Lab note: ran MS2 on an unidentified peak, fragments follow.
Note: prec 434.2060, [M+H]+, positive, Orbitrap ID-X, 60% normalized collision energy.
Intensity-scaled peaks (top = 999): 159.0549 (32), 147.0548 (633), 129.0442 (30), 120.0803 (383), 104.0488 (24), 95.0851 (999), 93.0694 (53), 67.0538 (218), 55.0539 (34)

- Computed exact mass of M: 433.2002
- Key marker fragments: 120.0803 = phenylalanine immonium
- Molecular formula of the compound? C25H27N3O4
- Which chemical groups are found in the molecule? carboxylic acid, amide, benzene ring, pyrimidine
- Report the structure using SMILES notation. O=C(NC(Cc1ccccc1)C(=O)O)C1CCC(Cn2cnc3ccccc3c2=O)CC1
